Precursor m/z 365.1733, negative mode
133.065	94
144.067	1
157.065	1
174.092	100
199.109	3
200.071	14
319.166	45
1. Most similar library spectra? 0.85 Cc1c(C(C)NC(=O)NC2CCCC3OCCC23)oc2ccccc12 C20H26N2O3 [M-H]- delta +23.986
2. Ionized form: [M+HCOO]-
3. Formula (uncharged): C17H24N2O4
4. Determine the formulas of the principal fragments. 319.166 C17H23N2O4-, 200.071 C12H10NO2-, 174.092 C11H12NO-, 133.065 C9H9O-
5. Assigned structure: c12ccccc1oc(C(C)NC(=O)NC(CO)CCOC)c2C
6. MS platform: Bruker timsTOF Pro 2
7. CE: stepped 20/40/60 eV
8. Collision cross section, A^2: 202.4
